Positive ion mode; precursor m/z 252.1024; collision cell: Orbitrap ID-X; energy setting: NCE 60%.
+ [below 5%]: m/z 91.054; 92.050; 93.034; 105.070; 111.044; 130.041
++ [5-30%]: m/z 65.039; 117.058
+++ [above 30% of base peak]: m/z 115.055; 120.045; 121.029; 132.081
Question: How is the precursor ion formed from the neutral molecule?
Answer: [M+H]+
Question: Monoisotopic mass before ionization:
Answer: 251.0946
Question: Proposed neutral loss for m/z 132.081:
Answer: C7H4O2
Question: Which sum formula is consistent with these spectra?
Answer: C16H13NO2
Question: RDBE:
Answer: 11
Question: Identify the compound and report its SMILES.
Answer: Oc1ccccc1C1=NC2c3ccccc3CC2O1
